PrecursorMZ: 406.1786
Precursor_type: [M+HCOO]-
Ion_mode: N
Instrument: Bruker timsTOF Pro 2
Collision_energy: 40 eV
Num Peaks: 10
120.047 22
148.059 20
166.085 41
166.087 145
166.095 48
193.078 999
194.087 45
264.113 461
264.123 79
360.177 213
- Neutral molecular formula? C19H24FN3O3
- Give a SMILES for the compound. CC(NC(=O)C1CCCC1)C(=O)Nc1ccc(F)c(N2CCCC2=O)c1
